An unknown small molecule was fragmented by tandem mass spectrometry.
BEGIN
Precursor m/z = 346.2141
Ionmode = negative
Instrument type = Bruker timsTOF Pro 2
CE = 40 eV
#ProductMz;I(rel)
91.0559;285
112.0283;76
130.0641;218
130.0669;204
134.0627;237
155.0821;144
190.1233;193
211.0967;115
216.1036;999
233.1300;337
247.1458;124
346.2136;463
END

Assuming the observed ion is [M-H]-, M is 346.2141 + 1.0073 = 347.2214 Da.
The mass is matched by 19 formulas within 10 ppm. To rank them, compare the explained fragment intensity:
C19H29N3O3 +1.4 ppm, 100%
C12H26FN9O2 +5.8 ppm, 86%
C15H25N9O +9.1 ppm, 86%
Note: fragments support C19H29N3O3 best. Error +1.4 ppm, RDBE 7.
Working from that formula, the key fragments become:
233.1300 C13H17N2O2-, loss of C6H11NO
216.1036 C13H14NO2-, loss of C6H14N2O
190.1233 C12H16NO-, loss of C7H12N2O2
155.0821 C7H11N2O2-, loss of C12H17NO
134.0627 C8H8NO-, loss of C11H20N2O2
130.0669 C9H8N-, loss of C10H20N2O3
91.0559 C7H7-, loss of C12H21N3O3
Rough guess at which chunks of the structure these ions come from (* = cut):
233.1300 *NC(=O)C(NC(=O)c1cccc(C)c1)C(C)C
216.1036 *C(=O)C(NC(=O)c1cccc(C)c1)C(C)C
190.1233 *C(NC(=O)c1cccc(C)c1)C(C)C
155.0821 *C(=O)NCC1(O)CCN(C)C1
The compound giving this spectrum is N-[(3-hydroxy-1-methylpyrrolidin-3-yl)methyl]-3-methyl-2-[(3-methylphenyl)formamido]butanamide, C19H29N3O3, SMILES Cc1cccc(C(=O)NC(C(=O)NCC2(O)CCN(C)C2)C(C)C)c1.
